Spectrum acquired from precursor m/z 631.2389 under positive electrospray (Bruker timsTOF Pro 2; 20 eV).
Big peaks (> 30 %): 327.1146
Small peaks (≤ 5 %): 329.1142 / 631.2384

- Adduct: [2M+Na]+
- From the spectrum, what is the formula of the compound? C16H20N2O2S
